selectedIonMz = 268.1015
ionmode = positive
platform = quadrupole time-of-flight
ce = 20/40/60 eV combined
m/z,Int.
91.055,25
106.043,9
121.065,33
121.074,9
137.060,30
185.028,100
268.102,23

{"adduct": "[M+H-NH3]+", "formula": "C13H20N2O3S", "smiles": "COc1ccc(S(=O)(=O)N2CCCC2CN)c(C)c1"}
